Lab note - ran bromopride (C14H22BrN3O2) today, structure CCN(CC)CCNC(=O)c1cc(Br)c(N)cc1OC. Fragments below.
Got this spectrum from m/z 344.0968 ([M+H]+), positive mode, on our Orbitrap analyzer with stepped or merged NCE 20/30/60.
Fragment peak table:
271.0074 999
227.9652 505
344.0966 175
226.9812 130
255.9836 129
184.9468 82
211.9577 74
148.0629 71
199.9703 49
187.9703 42
121.0520 33
